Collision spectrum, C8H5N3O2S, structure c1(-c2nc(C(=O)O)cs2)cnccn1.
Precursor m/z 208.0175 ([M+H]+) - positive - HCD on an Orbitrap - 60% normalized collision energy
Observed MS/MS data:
1) 44.979/0.026
2) 52.018/0.112
3) 56.979/1.000
4) 79.029/0.036 "C4H3N2+"
5) 83.990/0.058 "C3H2NS+"
6) 84.974/0.036
7) 97.039/0.459
8) 103.029/0.027
9) 107.990/0.058
10) 118.040/0.065
11) 123.001/0.281
12) 124.009/0.036
13) 135.001/0.243
14) 141.011/0.045
15) 162.012/0.188 "C7H4N3S+"
16) 164.026/0.024
17) 180.023/0.030 "C7H6N3OS+"
18) 208.017/0.081 "C8H6N3O2S+"
